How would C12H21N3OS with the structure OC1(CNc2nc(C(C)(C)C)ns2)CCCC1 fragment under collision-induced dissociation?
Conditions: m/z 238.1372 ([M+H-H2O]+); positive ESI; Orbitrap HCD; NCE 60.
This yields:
81.069; 100
79.054; 95
57.070; 59
75.001; 24
53.038; 17
116.052; 17
59.990; 16
55.054; 12
96.080; 11
95.049; 11
41.038; 9
69.070; 7
